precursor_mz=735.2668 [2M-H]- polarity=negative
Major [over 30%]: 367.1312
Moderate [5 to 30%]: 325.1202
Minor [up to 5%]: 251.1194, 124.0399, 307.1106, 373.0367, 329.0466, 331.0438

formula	C20H20N2O5
fragments	367.1312 C20H19N2O5-, 325.1202 C18H17N2O4-, 251.1194 C16H15N2O-
smiles	CC(=O)OCCc1cccc(NC(=O)c2cccc(N3CCOC3=O)c2)c1
instrument	Bruker timsTOF Pro 2
collision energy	20/40/60 eV combined
ccs	263.9
